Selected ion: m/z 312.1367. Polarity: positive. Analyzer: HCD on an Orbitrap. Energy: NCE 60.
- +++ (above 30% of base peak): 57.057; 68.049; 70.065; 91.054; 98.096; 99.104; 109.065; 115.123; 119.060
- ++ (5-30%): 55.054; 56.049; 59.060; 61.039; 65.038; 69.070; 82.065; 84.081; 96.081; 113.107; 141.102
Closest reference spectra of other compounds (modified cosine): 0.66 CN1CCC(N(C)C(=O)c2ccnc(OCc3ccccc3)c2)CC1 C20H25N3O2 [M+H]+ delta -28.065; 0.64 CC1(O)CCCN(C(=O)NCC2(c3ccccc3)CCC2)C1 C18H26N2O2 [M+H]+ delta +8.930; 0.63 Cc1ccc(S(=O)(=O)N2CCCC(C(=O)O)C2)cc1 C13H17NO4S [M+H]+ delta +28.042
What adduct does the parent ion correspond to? [M+H]+
Which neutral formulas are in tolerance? C11H19F2N3O5 (+0.5 ppm), C17H17F4N (-0.9 ppm), C14H24ClF2NS (+2.6 ppm), C14H21N3O3S (-3.0 ppm); 17 CHNOPSFCl formulas within 5 ppm
Provide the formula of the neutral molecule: C14H21N3O3S
How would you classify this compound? Benzene and substituted derivatives / Benzenesulfonamides
Any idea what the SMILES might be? Cc1ccc(S(=O)(=O)NC(=O)NN2CCCCCC2)cc1
Q: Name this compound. tolazamide
